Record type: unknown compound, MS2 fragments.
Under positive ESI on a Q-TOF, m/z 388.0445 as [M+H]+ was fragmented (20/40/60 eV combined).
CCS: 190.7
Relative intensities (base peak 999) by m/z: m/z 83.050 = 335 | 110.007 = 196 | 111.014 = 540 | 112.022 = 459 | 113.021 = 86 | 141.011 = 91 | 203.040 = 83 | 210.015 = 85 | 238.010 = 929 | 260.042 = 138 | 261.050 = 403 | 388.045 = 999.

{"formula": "C16H18ClNO4S2", "rdbe": "8", "groups": "benzene ring; thiazole; aryl chloride", "smiles": "n1c(CS(=O)(=O)C2CCOCC2)csc1COc1ccc(Cl)cc1"}
